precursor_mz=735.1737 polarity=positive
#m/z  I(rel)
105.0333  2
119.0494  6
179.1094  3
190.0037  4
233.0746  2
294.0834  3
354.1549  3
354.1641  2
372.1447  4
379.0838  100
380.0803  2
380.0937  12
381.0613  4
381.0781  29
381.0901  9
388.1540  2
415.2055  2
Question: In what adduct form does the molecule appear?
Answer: [2M+Na]+
Question: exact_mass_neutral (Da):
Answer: 356.0928
Question: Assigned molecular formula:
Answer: C19H17ClN2O3
Question: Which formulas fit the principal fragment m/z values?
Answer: 119.0494 C8H7O+
Question: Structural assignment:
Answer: COc1cc(C)c(NC(=O)c2cc(Cl)cc3cccnc23)cc1OC
Question: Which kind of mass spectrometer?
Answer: Bruker timsTOF Pro 2
Question: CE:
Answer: 60 eV
Question: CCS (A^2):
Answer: 266.1
